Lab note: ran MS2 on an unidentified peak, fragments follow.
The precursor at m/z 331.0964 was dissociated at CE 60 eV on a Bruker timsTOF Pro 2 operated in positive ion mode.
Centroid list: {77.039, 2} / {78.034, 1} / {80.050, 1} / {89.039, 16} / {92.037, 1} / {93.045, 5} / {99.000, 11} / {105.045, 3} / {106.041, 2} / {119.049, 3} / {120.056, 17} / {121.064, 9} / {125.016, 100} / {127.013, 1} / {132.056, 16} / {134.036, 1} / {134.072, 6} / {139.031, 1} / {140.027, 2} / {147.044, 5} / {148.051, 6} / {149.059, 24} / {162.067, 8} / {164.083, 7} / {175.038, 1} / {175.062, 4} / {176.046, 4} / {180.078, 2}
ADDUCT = [M+H]+
FORMULA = C16H15ClN4O2
SMILES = COc1c(C(=O)NCc2ccccc2Cl)cnc2c1cnn2C
NAME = N-[(2-chlorophenyl)methyl]-4-methoxy-1-methyl-1H-pyrazolo[3,4-b]pyridine-5-carboxamide
